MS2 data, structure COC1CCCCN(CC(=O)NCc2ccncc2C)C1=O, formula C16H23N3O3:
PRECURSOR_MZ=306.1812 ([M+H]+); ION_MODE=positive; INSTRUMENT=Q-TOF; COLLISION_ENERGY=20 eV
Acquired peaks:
- >30%: 156.103 [C8H14NO2+], 184.098 [C9H14NO3+], 306.182 [C16H24N3O3+]
- 5-30%: 128.108 [C7H14NO+]
- <5%: 98.097 [C6H12N+], 123.093 [C7H11N2+], 246.161 [C14H20N3O+]
